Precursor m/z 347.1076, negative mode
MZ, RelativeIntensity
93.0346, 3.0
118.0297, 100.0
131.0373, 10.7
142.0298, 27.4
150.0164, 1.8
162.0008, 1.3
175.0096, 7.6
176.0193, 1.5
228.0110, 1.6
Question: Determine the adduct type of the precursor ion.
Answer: [M-H]-
Question: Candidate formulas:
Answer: C17H17F5O2 (0.0 ppm), C10H20N8O2S2 (-0.5 ppm), C15H14F2N6O2 (+0.7 ppm), C17H20N2O4S (+1.4 ppm), C15H23ClFN2O2P (-6.0 ppm); 92 CHNOPSFCl formulas within 10 ppm
Question: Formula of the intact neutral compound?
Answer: C17H20N2O4S
Question: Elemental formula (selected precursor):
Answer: C17H19N2O4S-
Question: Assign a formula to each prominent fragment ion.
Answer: 175.0096 C9H5NOS-, 93.0346 C6H5O-
Question: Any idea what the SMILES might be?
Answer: C(=O)(O)C(C)(C)NC(=O)c1csc(-c2ccc(OC(C)C)cc2)n1
Question: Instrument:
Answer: Bruker timsTOF Pro 2
Question: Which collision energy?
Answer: 60 eV
Question: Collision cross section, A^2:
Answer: 205.4
